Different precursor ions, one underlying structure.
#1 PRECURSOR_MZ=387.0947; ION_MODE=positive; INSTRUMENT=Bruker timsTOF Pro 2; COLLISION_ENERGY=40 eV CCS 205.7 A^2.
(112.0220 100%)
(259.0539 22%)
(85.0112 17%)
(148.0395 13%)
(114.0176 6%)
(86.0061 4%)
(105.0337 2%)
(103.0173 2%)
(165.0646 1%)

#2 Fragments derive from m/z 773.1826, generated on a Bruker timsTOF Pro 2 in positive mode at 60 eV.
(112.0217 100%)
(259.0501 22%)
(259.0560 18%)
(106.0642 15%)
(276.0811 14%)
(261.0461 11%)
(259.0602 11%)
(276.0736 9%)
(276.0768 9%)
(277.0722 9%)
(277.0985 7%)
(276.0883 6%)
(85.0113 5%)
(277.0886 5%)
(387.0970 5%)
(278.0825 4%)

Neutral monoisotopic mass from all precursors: 386.0874 from 387.0947 as [M+H]+, 386.0877 from 773.1826 as [2M+H]+.
Question: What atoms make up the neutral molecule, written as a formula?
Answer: C18H18N4O2S2
Question: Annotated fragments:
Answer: from the [M+H]+ precursor, 259.0539 C13H11N2O2S+, 148.0395 C8H6NO2+, 112.0220 C5H6NS+, 86.0061 C3H4NS+
Question: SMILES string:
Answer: CC(NC(=O)c1ccc(C(=O)NC(C)c2cncs2)cc1)c1cncs1
Question: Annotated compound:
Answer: N1,N4-bis[(1S)-1-(1,3-thiazol-5-yl)ethyl]benzene-1,4-dicarboxamide
